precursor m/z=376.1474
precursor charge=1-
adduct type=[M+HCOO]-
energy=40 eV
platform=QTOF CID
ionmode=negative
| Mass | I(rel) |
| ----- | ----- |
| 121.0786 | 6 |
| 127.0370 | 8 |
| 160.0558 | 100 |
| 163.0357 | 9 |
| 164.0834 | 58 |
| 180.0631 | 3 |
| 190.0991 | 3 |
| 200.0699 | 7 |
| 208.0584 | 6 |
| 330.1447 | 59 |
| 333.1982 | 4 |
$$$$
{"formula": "C18H19F2N3O", "smiles": "C(=O)(NC1CCCc2c(F)cc(F)cc21)c1cn(C)nc1C1CC1"}
